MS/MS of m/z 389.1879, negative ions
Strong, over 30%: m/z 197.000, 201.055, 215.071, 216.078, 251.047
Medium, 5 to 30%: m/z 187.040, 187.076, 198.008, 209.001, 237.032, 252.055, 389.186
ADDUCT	[M-H]-
CANDIDATE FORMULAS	C17H32ClN4O2P (+0.1 ppm), C13H29ClF2N6O3 (-1.5 ppm), C23H31ClO3 (-2.6 ppm); 42 CHNOPSFCl formulas within 5 ppm
FORMULA	C23H31ClO3
CLASS	Sesquiterpenoids
SMILES	CC(C)=CCCC(C)=CCCC(C)=CCc1c(O)c(Cl)c(C)c(C=O)c1O
NAME	Ilicicolin A
INSTRUMENT	Orbitrap ID-X
COLLISION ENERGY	NCE 45%
